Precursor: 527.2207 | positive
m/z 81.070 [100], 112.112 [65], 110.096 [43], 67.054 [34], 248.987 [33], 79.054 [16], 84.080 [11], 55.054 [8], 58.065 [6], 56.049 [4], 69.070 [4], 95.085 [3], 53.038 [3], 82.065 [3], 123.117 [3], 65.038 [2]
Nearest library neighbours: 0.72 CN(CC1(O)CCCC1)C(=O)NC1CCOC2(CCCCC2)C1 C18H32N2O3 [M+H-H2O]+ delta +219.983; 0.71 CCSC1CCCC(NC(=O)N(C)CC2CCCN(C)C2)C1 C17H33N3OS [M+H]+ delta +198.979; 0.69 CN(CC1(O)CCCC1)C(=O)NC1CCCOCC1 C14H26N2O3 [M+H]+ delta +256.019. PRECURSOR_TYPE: [M]+. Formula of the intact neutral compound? C30H37Cl2N2O2+. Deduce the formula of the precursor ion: C30H37Cl2N2O2+. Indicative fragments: 84.080 = tetrahydropyridinium (piperidine type); 69.070 = prenyl cation. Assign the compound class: 1-benzopyrans. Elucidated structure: CC[N+]1(CC2=CCCCCCC2)CCC(NC(=O)C2c3cc(Cl)ccc3Oc3ccc(Cl)cc32)CC1. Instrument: Orbitrap ID-X. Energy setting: 60% (normalized).
